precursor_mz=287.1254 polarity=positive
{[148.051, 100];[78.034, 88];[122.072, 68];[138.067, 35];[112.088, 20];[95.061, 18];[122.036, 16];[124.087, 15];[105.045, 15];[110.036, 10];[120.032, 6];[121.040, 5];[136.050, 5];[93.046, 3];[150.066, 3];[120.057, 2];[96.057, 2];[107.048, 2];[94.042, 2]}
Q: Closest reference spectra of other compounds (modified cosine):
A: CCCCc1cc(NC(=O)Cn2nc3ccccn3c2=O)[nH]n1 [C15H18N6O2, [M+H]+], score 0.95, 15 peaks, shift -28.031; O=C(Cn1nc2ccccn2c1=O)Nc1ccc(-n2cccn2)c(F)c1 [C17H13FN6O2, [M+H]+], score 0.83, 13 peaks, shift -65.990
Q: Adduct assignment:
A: [M+H]+
Q: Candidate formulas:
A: C13H14N6O2 (+1.0 ppm), C8H17F3N6S (-2.2 ppm), C8H15ClN10 (+4.0 ppm), C18H16F2O (+4.2 ppm); 34 CHNOPSFCl formulas within 10 ppm
Q: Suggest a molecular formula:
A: C13H14N6O2
Q: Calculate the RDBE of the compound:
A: 10
Q: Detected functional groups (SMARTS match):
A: amide; pyridine; pyrazole
Q: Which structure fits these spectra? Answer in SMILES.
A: CCc1cc(NC(=O)Cn2nc3ccccn3c2=O)[nH]n1
Q: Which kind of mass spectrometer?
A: Bruker timsTOF Pro 2
Q: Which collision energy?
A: 40 eV
Q: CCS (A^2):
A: 168.3
